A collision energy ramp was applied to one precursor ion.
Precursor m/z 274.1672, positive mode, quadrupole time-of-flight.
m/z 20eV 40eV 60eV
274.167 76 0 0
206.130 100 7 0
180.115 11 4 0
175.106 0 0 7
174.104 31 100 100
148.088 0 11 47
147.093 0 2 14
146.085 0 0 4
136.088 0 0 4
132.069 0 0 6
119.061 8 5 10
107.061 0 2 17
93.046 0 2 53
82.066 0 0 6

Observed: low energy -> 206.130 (C11H16N3O+) base peak; high energy -> 174.104 (C10H12N3+) base peak.
Adduct: [M+H]+
Fragments: 206.130 C11H16N3O+; 180.115 C9H14N3O+; 174.104 C10H12N3+; 148.088 C8H10N3+; 147.093 C9H11N2+; 119.061 C7H7N2+; 107.061 C6H7N2+; 93.046 C5H5N2+
Formula: C14H19N5O
Smiles: COC1CC(c2ncc[nH]2)N(c2nc(C)cc(C)n2)C1
